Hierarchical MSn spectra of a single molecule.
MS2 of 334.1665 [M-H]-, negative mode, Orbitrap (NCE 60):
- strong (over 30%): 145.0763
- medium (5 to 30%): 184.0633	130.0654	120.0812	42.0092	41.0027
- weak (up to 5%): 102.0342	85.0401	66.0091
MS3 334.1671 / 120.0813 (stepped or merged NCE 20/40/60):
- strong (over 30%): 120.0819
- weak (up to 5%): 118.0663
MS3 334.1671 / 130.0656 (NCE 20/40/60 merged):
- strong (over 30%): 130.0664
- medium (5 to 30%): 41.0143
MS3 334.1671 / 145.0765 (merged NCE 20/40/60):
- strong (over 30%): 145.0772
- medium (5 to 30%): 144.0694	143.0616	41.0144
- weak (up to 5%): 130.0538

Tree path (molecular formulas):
C19H20N5O-, minus C11H10N4O gives C8H10N-
C19H20N5O-, minus C10H12N4O gives C9H8N-
Provide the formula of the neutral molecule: C19H21N5O
Top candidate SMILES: Cc1ccc(Nc2n[nH]nc2C(=O)N(C)Cc2ccccc2)cc1C
